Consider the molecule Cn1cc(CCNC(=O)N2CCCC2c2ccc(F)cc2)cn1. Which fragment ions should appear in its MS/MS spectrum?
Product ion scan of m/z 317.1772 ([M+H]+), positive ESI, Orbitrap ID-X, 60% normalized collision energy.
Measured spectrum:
w (≤ 5 %)	164.0868	68.0492	121.0445	82.0648	124.0554	123.0238	128.0617	42.0337
m (5–30 %)	129.0695	147.0602	70.0648	134.0524	69.0332
s (> 30 %)	109.0446	149.0758	109.0756
